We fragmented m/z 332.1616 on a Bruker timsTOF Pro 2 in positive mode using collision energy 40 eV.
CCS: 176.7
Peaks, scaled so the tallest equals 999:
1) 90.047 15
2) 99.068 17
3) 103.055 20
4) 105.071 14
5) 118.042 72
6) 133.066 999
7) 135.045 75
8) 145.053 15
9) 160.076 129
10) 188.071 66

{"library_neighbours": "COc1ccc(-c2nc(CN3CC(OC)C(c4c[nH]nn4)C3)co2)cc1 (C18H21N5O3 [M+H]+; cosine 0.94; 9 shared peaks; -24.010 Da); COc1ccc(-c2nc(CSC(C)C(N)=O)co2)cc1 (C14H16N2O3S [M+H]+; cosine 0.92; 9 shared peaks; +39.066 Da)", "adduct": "[M+H]+", "formula": "C17H21N3O4", "fragments": "188.071 C11H10NO2+; 160.076 C10H10NO+; 118.042 C6H4N3+", "smiles": "COc1ccc(-c2nc(CN3CCOC(C)C3C(N)=O)co2)cc1", "name": "(2R,3S)-4-{[2-(4-methoxyphenyl)-1,3-oxazol-4-yl]methyl}-2-methylmorpholine-3-carboxamide"}
